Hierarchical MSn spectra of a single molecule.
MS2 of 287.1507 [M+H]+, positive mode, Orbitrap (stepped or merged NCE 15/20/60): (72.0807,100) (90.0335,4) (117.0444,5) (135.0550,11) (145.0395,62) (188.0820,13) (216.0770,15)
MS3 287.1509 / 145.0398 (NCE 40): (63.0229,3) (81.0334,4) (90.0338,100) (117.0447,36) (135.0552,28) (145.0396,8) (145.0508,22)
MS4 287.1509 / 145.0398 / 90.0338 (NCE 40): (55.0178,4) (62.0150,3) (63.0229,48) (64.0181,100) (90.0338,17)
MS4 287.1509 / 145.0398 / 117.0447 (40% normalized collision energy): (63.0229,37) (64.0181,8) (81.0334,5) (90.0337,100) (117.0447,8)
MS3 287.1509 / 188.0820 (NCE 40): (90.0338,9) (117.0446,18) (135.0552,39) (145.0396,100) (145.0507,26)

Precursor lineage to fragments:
C15H19N4O2+, minus C7H14N2O gives C8H5N2O+, minus C2HNO gives C6H4N+
C15H19N4O2+, minus C7H14N2O gives C8H5N2O+, minus CO gives C7H5N2+
C15H19N4O2+, minus C5H9NO gives C10H10N3O+
formula	C15H18N4O2
name	N-[1-oxo-1-(pyrrolidin-1-yl)propan-2-yl]-1H-indazole-6-carboxamide
smiles	CC(NC(=O)c1ccc2cn[nH]c2c1)C(=O)N1CCCC1
